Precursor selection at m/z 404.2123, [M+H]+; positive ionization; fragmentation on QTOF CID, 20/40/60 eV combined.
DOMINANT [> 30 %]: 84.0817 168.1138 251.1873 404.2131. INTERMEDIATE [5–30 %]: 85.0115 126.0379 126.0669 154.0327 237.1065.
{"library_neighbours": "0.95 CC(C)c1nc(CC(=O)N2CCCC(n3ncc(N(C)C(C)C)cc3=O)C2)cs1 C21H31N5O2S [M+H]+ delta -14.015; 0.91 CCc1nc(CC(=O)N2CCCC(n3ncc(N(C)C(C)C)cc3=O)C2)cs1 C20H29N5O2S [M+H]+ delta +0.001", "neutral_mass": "403.2042", "candidate_formulas": "C20H26F5N3 (+0.8 ppm), C17H27F6N3O (-2.0 ppm), C20H29N5O2S (+2.1 ppm), C22H27F2N3O2 (-5.2 ppm), C12H30FN7O5S (+9.2 ppm); 79 CHNOPSFCl formulas within 10 ppm", "formula": "C20H29N5O2S", "fragments": "251.1873 C13H23N4O+; 168.1138 C8H14N3O+; 154.0327 C7H8NOS+; 126.0379 C6H8NS+; 84.0817 C5H10N+", "smiles": "Cc1nc(CC(=O)N2CCCC(n3ncc(N(C)C(C)C)cc3=O)C2)c(C)s1"}
